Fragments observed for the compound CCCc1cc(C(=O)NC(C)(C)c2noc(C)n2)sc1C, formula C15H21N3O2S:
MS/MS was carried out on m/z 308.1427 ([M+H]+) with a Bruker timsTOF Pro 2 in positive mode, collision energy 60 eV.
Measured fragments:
big peaks (> 30 %) at m/z 167.053 110.019.
mid-size peaks (5–30 %) at m/z 139.022 138.014 124.035 105.070 103.055 97.011 91.055 79.055 77.039.
small peaks (≤ 5 %) at m/z 109.011.
CCS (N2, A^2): 176.5
